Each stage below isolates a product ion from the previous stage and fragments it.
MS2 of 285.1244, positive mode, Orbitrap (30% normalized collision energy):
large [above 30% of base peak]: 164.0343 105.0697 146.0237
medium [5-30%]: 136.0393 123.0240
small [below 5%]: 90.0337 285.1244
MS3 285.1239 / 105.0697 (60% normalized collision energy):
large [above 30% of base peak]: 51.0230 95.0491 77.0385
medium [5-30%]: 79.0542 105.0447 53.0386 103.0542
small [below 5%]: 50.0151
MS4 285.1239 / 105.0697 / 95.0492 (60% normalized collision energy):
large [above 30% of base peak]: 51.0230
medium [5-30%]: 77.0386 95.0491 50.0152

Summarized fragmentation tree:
C16H17N2O3+, minus C8H8N2O3 gives C8H9+
Adduct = [M+H]+
Formula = C16H16N2O3
Smiles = O=C(NO)c1cccc(C(=O)NCCc2ccccc2)c1
